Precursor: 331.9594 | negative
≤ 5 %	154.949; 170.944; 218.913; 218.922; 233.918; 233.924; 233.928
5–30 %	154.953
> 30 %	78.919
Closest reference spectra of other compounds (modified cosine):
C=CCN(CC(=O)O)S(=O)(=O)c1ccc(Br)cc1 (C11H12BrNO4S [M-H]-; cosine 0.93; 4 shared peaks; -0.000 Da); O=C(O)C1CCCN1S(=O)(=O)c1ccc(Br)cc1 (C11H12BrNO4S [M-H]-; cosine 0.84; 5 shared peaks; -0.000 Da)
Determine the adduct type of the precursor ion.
[M-H]-
Mass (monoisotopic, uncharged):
332.9670
Provide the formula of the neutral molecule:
C11H12BrNO4S
Molecular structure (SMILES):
O=C(O)C1CCN(S(=O)(=O)c2ccc(Br)cc2)C1
MS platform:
Bruker timsTOF Pro 2
Which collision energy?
60 eV
Collision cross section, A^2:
162.7
